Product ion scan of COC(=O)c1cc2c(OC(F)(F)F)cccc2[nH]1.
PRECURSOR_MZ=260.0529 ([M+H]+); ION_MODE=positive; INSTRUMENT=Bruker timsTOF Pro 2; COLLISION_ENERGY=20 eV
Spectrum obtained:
(130.066, 10)
(200.033, 6)
(216.064, 9)
(228.028, 100)
(260.053, 2)
CCS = 150.1
